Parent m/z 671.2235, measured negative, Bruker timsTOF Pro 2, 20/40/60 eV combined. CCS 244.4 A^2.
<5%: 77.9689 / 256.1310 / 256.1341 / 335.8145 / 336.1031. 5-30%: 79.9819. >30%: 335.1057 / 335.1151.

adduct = [2M-H]-
formula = C16H20N2O4S
fragments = 256.1341 C16H18NO2-, 79.9819 H2NO2S-
smiles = Cc1oc(C(=O)N(C)c2cccc(C(C)C)c2)cc1S(N)(=O)=O
name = N,5-dimethyl-N-[3-(propan-2-yl)phenyl]-4-sulfamoylfuran-2-carboxamide
